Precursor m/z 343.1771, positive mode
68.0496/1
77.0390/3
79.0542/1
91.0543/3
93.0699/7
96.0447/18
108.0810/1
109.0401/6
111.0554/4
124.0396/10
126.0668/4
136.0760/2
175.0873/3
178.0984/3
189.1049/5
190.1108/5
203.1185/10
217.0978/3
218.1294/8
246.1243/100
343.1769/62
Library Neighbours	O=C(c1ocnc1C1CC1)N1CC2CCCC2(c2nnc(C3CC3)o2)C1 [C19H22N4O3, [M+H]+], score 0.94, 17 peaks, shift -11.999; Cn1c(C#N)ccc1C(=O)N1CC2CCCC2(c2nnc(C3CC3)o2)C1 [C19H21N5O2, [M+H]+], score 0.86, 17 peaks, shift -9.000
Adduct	[M+H]+
Candidate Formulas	C15H23FN4O4 (-1.5 ppm), C18H22N4O3 (+1.8 ppm), C13H23ClN8O (+4.4 ppm), C13H22F4N4O2 (+5.7 ppm); 48 CHNOPSFCl formulas within 10 ppm
Formula	C18H22N4O3
Fragments	246.1243 C13H16N3O2+; 203.1185 C12H15N2O+; 96.0447 C5H6NO+
Groups	amide, pyrrolidine
Smiles	Cc1nc(C)c(C(=O)N2CC3CCCC3(c3nnc(C4CC4)o3)C2)o1
Instrument	Bruker timsTOF Pro 2
Collision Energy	stepped 20/40/60 eV
Ccs	183.4
